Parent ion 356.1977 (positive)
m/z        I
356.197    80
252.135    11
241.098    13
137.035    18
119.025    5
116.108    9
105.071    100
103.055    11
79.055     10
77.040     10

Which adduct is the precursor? [M+H]+
Formula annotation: C20H25N3O3
Any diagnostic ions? 77.040 = phenyl
What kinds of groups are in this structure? urea; benzene ring; pyridine
SMILES: CC1CN(C(=O)Nc2ccc(OCCc3ccccc3)nc2)CCCO1
MS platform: Bruker timsTOF Pro 2
Which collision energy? 20/40/60 eV combined
Collision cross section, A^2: 189.9
